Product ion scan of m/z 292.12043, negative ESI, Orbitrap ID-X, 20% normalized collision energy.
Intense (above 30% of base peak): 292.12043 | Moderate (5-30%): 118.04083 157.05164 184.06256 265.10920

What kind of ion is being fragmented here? [M-H]-. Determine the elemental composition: C16H15N5O. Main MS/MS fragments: 265.10920 C15H13N4O-; 184.06256 C9H6N5-; 157.05164 C8H5N4-; 118.04083 C6H4N3-. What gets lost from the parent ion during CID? CHN (hydrogen cyanide) to 265.10920. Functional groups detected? amide, nitrile, pyridine, pyrazole. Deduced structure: CC1=C(C(=O)Nc2cnn(-c3ncccc3C#N)c2)CCC1.
